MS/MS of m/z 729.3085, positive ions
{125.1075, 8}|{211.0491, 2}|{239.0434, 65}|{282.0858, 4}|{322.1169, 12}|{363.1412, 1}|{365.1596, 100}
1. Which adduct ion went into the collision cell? [2M+H]+
2. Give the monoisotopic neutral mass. 364.1511
3. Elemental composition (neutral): C18H19F3N4O
4. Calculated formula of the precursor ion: C36H39F6N8O2+
5. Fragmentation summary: 125.1075 C7H13N2+
6. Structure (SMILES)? O=C(c1cccc(-n2nccc2C(F)(F)F)c1)N1CCN2CCCC2C1
7. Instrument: Bruker timsTOF Pro 2
8. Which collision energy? 60 eV
9. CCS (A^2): 256.7
